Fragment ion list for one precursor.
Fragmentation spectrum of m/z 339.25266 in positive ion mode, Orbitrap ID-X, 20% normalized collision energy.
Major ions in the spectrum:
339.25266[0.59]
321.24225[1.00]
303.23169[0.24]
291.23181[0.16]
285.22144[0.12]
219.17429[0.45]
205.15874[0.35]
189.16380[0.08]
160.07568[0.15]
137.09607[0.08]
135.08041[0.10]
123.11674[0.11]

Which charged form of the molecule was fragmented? [M+H]+. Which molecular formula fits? C20H34O4. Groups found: ketone, alcohol. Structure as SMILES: CC1=CC(=O)C2C(C)(C)CCCC2(C)C1CCC(C)(O)C(O)CO.
